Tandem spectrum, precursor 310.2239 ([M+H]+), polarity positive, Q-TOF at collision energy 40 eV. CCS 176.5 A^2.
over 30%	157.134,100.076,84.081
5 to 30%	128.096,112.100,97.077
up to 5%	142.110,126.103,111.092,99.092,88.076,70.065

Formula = C15H27N5O2
Smiles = CC(C(=O)Nc1ccnn1C(C)C)N1CCN(CCO)CC1
